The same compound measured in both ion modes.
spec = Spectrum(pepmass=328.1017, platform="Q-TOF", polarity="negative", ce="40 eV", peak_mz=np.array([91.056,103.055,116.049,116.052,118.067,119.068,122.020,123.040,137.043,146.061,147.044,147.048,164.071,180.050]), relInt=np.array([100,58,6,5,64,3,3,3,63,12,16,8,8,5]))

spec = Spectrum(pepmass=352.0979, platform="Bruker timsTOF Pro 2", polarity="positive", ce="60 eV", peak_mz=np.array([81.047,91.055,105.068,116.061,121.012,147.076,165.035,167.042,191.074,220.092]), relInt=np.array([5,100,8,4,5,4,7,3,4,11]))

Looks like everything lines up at 329.1090 from 328.1017 as [M-H]-, 329.1087 from 352.0979 as [M+Na]+ neutral.
Identify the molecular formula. C18H19NO3S. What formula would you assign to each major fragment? from the [M-H]- precursor, 147.044 C9H7O2-, 137.043 C8H9S-, 118.067 C8H8N-, 103.055 C8H7-, 91.056 C7H7-. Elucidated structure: Cc1ccsc1C1CC1C(=O)NC(Cc1ccccc1)C(=O)O.
